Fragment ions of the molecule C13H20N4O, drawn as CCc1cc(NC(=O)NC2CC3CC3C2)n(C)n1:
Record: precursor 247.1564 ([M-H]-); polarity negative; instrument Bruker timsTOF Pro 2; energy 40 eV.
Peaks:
30-100%: 109.065 [C7H9O-]	124.089 [C6H10N3-] | 5-30%: 122.073 [C6H8N3-] | 0-5%: 94.043 [C4H4N3-]
